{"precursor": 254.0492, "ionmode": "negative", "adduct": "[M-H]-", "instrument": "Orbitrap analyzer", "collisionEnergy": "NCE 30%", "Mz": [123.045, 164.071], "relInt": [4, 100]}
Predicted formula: C11H13NO4S
Assigned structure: C1SCCC1(NC(=O)c1occc1C)C(=O)O
Putative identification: 3-(3-Methylfuran-2-carboxamido)tetrahydrothiophene-3-carboxylic acid
